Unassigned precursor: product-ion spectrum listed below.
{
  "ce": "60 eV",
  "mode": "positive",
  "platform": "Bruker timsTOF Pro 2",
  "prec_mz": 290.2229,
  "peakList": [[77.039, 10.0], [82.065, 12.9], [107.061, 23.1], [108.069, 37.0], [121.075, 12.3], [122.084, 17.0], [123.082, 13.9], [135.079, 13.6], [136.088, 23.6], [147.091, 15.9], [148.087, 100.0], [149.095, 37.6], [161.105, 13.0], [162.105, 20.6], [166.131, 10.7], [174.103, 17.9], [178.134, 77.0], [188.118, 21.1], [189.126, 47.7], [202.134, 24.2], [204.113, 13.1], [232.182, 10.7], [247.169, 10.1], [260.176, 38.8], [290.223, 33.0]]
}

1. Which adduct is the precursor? [M+H]+
2. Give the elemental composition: C17H27N3O
3. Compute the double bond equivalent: 6
4. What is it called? 2-(2-butyl-6-methylpyrimidin-4-yl)-7-oxa-2-azaspiro[4.5]decane
5. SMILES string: CCCCc1nc(C)cc(N2CCC3(CCCOC3)C2)n1
